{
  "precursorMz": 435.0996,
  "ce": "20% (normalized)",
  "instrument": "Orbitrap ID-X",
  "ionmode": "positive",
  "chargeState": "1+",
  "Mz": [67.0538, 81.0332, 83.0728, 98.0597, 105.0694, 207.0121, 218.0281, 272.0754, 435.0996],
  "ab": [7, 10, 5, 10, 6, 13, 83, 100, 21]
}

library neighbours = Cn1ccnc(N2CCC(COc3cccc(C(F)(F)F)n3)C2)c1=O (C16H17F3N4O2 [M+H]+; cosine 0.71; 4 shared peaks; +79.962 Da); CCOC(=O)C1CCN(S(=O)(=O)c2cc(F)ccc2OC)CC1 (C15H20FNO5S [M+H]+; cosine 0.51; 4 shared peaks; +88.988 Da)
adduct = [M+H]+
neutral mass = 434.0923
formula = C18H18F4N2O4S
fragments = 272.0754 C12H15FNO3S+, 218.0281 C8H9FNO3S+, 98.0597 C5H8NO+, 81.0332 C5H5O+, 67.0538 C5H7+
smiles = COc1ccc(F)cc1S(=O)(=O)N1CCC(COc2cccc(C(F)(F)F)n2)C1
